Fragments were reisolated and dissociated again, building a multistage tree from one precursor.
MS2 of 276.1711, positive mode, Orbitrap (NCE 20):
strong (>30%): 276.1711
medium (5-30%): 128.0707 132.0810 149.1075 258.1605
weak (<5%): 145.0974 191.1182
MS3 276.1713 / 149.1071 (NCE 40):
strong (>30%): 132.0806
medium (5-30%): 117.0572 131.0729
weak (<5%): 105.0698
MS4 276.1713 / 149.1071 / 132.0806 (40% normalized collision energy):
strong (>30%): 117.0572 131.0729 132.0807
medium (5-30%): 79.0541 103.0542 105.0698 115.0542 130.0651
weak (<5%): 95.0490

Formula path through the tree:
C15H22N3O2+, minus C6H9NO2 gives C9H13N2+, minus H3N gives C9H10N+
Q: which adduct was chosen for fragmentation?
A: [M+H]+
Q: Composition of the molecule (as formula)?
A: C15H21N3O2
Q: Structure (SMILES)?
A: C1Cc2cncc(CNC(=O)CC3CNCC3O)c2C1
